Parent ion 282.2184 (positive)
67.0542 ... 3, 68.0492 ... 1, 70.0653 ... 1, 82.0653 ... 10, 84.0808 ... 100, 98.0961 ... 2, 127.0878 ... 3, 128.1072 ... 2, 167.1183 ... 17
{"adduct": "[M+H]+", "formula": "C15H27N3O2", "groups": "tertiary amine, urea, morpholine, pyrrolidine", "smiles": "N1(CC2CCCN2C(=O)NC2CC2)CC(C)OC(C)C1", "name": "N-cyclopropyl-2-[(2,6-dimethylmorpholin-4-yl)methyl]pyrrolidine-1-carboxamide", "instrument": "Bruker timsTOF Pro 2", "collision_energy": "60 eV", "ccs": "168.4"}
